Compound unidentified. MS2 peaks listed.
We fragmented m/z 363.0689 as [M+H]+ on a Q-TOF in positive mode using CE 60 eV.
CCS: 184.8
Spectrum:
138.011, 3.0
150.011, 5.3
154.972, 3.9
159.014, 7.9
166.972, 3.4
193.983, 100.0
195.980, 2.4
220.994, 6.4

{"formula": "C16H15ClN4O2S", "smiles": "CC(=O)NC(C)(C)c1noc(-c2cnc(-c3ccccc3Cl)s2)n1", "name": "N-(2-{5-[2-(2-chlorophenyl)-1,3-thiazol-5-yl]-1,2,4-oxadiazol-3-yl}propan-2-yl)acetamide"}
